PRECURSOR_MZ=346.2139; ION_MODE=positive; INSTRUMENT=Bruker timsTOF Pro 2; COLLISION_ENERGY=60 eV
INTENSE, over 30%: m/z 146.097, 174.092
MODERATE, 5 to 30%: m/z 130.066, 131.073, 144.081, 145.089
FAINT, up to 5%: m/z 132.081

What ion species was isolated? [M+H]+
Precursor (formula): C19H28N3O3+
What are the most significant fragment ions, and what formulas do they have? 174.092 C11H12NO+, 146.097 C10H12N+, 145.089 C10H11N+, 131.073 C9H9N+, 130.066 C9H8N+
The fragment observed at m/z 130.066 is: C9H8N+
Loss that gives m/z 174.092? C8H16N2O2
Provide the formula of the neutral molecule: C19H27N3O3
Substructures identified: amide; lactam; methoxy; tertiary amine; benzene ring; pyrrolidine
Inferred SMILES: CNC(=O)C1(COC)CCCN1Cc1ccc2c(c1)CCC(=O)N2C
Common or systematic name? 2-(methoxymethyl)-N-methyl-1-[(1-methyl-2-oxo-1,2,3,4-tetrahydroquinolin-6-yl)methyl]pyrrolidine-2-carboxamide
